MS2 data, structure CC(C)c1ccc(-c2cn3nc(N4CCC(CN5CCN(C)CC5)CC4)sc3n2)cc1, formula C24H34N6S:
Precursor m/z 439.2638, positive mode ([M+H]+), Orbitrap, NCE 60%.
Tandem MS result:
strong (>30%): 70.0646 113.1068 117.0568 123.0912 175.0324 190.0685 217.0798
medium (5-30%): 58.0647 69.0693 81.0693 98.0833 144.0804 148.0212 159.1040 181.1699 242.0751
